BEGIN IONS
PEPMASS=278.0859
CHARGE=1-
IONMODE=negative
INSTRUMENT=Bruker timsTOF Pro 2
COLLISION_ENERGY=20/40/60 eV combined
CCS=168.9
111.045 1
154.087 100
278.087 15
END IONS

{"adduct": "[M-H]-", "candidate_formulas": "C14H17NO3S (+0.9 ppm), C7H17N7OS2 (-1.5 ppm), C9H12F3N5O2 (-4.1 ppm), C11H15F2NO5 (+4.8 ppm), C9H17F4NO2S (+5.6 ppm); 25 CHNOPSFCl formulas within 10 ppm", "formula": "C14H17NO3S", "fragments": "154.087 C8H12NO2-", "rdbe": "7", "smiles": "O=C(Cc1ccsc1)N1CC2CCCC2(C(=O)O)C1"}
